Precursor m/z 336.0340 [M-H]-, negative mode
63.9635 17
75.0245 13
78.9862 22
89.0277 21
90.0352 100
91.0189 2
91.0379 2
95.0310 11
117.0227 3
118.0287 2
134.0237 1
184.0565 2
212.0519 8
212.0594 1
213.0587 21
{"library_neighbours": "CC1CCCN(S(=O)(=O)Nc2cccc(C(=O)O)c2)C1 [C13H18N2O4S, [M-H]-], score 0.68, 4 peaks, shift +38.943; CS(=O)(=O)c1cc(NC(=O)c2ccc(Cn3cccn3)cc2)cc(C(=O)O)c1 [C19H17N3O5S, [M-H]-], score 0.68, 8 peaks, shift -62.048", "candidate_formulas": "C15H12FNO5S (-2.2 ppm), C12H14Cl2F5N (-3.2 ppm), C10H15F4NO3S2 (-5.0 ppm); 99 CHNOPSFCl formulas within 10 ppm", "formula": "C15H12FNO5S", "fragments": "90.0352 C6H4N-; 78.9862 CH3O2S-; 63.9635 O2S-", "groups": "carboxylic acid; amide; sulfone; benzene ring; aryl fluoride", "smiles": "CS(=O)(=O)c1cc(NC(=O)c2cccc(F)c2)cc(C(=O)O)c1", "instrument": "Bruker timsTOF Pro 2", "collision_energy": "60 eV", "ccs": "176.9"}
